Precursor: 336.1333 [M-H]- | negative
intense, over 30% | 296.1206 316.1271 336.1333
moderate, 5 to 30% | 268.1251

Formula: C17H18F3N3O
Fragments: 316.1271 C17H16F2N3O-, 296.1206 C17H15FN3O-, 268.1251 C16H15FN3-
Name: N-[4-(3,5-dimethyl-1H-pyrazol-1-yl)-3-fluorophenyl]-3,3-difluoro-1-methylcyclobutane-1-carboxamide
Smiles: Cc1cc(C)n(-c2ccc(NC(=O)C3(C)CC(F)(F)C3)cc2F)n1
Instrument: Bruker timsTOF Pro 2
Collision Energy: 20 eV
Ccs: 184.0
